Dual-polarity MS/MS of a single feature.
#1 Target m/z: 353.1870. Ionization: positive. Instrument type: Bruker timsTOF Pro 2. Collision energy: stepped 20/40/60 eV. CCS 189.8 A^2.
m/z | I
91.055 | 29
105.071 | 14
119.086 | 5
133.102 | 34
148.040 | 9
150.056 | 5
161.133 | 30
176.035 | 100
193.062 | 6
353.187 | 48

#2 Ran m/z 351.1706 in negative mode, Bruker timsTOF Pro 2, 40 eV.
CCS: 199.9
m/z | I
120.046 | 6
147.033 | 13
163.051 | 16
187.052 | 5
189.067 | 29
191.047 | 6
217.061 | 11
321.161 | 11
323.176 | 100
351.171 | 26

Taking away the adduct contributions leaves 352.1797 from 353.1870 as [M+H]+; 352.1779 from 351.1706 as [M-H]-.
{"formula": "C21H24N2O3", "fragments": "from the [M+H]+ precursor, 176.035 C9H6NO3+, 161.133 C12H17+, 133.102 C10H13+, 105.071 C8H9+, 91.055 C7H7+", "smiles": "C(C)(Cc1ccc(C(C)C)cc1)NC(=O)c1ccc2c(c1)OCC(=O)N2"}
